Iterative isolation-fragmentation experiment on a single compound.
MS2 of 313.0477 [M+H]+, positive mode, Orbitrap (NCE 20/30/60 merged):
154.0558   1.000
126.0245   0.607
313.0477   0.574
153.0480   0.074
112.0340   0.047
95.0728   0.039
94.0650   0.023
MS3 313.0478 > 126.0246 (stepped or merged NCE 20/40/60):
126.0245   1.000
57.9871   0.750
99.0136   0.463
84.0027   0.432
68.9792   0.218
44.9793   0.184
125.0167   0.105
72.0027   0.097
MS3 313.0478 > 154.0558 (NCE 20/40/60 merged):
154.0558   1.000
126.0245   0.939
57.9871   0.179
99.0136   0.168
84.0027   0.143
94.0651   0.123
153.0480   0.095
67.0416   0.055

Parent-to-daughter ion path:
C13H14FN2O2S2+ -(C8H8FO2S)-> C5H6N2S+
C13H14FN2O2S2+ -(C6H4FO2S)-> C7H10N2S+
formula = C13H13FN2O2S2
smiles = O=S(=O)(Nc1nc2c(s1)CCCC2)c1ccc(F)cc1
